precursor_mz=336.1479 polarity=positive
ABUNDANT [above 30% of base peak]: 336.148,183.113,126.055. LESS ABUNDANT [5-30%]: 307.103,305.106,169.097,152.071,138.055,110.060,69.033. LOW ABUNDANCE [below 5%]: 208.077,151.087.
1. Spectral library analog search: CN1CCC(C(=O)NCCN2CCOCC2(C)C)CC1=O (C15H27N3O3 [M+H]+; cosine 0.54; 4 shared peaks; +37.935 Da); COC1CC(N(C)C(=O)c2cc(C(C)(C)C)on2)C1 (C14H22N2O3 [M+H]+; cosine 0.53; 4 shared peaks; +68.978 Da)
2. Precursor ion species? [M+H]+
3. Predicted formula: C17H22ClN3O2
4. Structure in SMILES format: CNC(=O)C1(C(=O)N2CCN(C)C(c3ccccc3Cl)C2)CC1
5. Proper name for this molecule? 1-[3-(2-chlorophenyl)-4-methylpiperazine-1-carbonyl]-N-methylcyclopropane-1-carboxamide
6. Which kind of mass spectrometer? Bruker timsTOF Pro 2
7. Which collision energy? stepped 20/40/60 eV
8. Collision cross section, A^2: 174.6
